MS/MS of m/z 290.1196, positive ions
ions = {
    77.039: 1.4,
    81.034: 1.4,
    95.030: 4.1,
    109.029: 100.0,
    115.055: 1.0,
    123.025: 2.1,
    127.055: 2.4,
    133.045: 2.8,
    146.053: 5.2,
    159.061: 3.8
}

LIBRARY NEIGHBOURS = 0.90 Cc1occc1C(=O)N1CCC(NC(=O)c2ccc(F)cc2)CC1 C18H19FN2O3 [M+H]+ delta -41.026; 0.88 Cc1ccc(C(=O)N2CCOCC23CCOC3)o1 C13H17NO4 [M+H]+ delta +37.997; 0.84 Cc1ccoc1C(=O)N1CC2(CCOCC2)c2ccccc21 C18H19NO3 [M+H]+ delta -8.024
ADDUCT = [M+H]+
FORMULA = C16H16FNO3
SMILES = Cc1occc1C(=O)N1CCOC(c2ccc(F)cc2)C1
NAME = 2-(4-fluorophenyl)-4-(2-methylfuran-3-carbonyl)morpholine
INSTRUMENT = Bruker timsTOF Pro 2
COLLISION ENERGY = 60 eV
CCS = 166.3
